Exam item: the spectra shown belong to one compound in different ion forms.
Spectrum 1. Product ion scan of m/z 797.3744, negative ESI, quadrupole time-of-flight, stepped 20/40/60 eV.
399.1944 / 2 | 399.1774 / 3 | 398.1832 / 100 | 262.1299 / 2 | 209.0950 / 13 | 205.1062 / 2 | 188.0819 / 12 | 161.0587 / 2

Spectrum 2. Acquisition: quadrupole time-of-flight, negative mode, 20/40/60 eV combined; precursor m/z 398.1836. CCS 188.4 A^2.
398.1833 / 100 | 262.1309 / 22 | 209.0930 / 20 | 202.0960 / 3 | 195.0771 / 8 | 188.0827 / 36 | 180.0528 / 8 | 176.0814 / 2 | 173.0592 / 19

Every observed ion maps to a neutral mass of 399.1908 from 797.3744 as [2M-H]-; 399.1909 from 398.1836 as [M-H]-.
Molecular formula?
C20H25N5O4
Label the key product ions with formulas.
from the [2M-H]- precursor, 398.1832 C20H24N5O4-; 209.0950 C10H13N2O3-; 188.0819 C10H10N3O-
Enter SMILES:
COc1ccc(CNC(=O)NCc2c(C)nc3c(c2C)c(=O)[nH]n3C)cc1OC
